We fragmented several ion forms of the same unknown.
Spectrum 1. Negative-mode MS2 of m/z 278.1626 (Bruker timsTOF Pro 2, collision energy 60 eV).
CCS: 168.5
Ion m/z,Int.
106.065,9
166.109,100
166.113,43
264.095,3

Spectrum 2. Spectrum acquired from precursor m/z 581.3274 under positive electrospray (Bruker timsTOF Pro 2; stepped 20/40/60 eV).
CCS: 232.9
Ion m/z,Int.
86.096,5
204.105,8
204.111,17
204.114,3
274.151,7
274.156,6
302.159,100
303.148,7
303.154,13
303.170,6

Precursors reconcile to 279.1699 from 278.1626 as [M-H]-; 279.1691 from 581.3274 as [2M+Na]+.
Formula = C13H21N5O2
Fragments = from the [2M+Na]+ precursor, 302.159 C13H21N5NaO2+; 86.096 C5H12N+
Smiles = O=C(CC1(O)CCC1)N1CCCCC1Cc1nn[nH]n1
